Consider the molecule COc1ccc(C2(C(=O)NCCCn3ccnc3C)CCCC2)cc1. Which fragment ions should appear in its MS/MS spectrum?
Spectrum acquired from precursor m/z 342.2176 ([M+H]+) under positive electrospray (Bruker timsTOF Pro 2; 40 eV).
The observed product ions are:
86.060;83
95.049;28
121.065;147
152.108;54
175.113;1000
260.165;321
